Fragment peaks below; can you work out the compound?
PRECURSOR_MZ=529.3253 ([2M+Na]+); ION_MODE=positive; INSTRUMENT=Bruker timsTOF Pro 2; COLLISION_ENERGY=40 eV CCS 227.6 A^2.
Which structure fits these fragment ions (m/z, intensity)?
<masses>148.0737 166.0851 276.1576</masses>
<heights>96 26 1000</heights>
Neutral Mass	253.1678
Precursor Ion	C28H46N2NaO6+
Fragments	276.1576 C14H23NNaO3+; 148.0737 C7H11NNaO+
Formula	C14H23NO3
Rdbe	4
Groups	carboxylic acid; amide
Smiles	CC(CN(C(=O)C1CCCCC1)C1CC1)C(=O)O
Name	3-(1-cyclohexyl-N-cyclopropylformamido)-2-methylpropanoic acid
